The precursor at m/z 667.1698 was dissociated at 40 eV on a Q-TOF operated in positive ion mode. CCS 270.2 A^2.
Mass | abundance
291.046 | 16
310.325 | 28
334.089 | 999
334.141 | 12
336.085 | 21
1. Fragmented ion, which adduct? [2M+H]+
2. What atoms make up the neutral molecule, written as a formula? C12H19N3O4S2
3. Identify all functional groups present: amide, alcohol, tertiary amine, sulfonamide, piperazine, thiophene
4. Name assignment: 5-[4-(2-hydroxyethyl)piperazine-1-carbonyl]-2-methylthiophene-3-sulfonamide
5. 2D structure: Cc1sc(C(=O)N2CCN(CCO)CC2)cc1S(N)(=O)=O
